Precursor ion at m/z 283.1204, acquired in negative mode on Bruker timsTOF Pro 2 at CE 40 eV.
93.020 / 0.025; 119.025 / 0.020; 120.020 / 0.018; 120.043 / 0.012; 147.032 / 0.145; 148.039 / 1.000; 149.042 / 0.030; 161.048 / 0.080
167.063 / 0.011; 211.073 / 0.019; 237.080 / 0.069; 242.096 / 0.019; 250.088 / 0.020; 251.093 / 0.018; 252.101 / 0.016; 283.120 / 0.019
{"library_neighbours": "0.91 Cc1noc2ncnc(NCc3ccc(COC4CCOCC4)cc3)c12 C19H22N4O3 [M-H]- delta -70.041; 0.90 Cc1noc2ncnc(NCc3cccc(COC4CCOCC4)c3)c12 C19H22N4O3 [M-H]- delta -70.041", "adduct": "[M-H]-", "candidate_formulas": "C15H16N4O2 (+1.2 ppm), C8H21FN6S2 (+8.3 ppm), C9H21ClN4O4 (+9.0 ppm); 26 CHNOPSFCl formulas within 10 ppm", "formula": "C15H16N4O2", "smiles": "COCc1cccc(CNc2ncnc3onc(C)c23)c1"}
